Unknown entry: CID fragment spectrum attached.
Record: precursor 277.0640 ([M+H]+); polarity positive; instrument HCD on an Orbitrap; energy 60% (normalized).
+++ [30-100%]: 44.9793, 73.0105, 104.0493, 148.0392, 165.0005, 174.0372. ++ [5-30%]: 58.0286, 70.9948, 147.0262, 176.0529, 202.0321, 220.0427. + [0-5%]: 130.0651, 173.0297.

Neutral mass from [M+H]+: 277.0640 - 1.0073 = 276.0567 Da.
The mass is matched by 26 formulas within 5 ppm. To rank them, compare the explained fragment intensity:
C13H12N2O3S -0.5 ppm, 100%
C7H13N6O2PS +3.2 ppm, 90%
C10H13FN2O4S -4.6 ppm, 85%
The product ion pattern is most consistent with C13H12N2O3S (mass error -0.5 ppm, RDBE 9).
Annotated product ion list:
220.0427 C11H10NO2S+, loss of C2H3NO
202.0321 C11H8NOS+, loss of C2H5NO2
176.0529 C10H10NS+, loss of C3H3NO3
174.0372 C10H8NS+, loss of C3H5NO3
58.0286 C2H4NO+, loss of C11H9NO2S
Final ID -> CNC(=O)c1sc(-c2cccc(C(=O)O)c2)nc1C | C13H12N2O3S
